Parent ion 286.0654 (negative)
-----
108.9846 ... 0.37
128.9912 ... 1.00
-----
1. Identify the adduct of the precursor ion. [M-H]-
2. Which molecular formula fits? C13H15ClFNO3
3. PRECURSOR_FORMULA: C13H14ClFNO3-
4. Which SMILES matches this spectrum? CCC(C)(CC(=O)O)NC(=O)c1ccc(Cl)cc1F
5. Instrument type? Bruker timsTOF Pro 2
6. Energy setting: 40 eV
7. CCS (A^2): 175.1
